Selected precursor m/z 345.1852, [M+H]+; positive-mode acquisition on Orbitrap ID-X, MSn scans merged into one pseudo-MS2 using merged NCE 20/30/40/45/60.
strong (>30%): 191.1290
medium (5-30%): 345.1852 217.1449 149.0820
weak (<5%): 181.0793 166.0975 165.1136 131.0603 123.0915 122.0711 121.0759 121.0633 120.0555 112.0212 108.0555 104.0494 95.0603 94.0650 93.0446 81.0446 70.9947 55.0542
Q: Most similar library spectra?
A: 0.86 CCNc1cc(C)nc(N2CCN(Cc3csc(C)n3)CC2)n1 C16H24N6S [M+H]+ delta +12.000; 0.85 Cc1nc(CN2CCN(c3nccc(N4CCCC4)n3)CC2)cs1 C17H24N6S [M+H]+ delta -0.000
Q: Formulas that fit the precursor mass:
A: C16H26ClFN4O (0.0 ppm), C17H24N6S (-1.1 ppm), C16H25F5O2 (+1.3 ppm), C13H27ClF2N4O2 (-3.3 ppm), C14H25FN6OS (-4.5 ppm); 24 CHNOPSFCl formulas within 5 ppm
Q: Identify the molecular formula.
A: C17H24N6S
Q: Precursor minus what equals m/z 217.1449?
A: C5H8N2S
Q: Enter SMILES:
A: CC(C)(C)c1nc2c(c(N3CCN(c4cnsn4)CC3)n1)CCC2
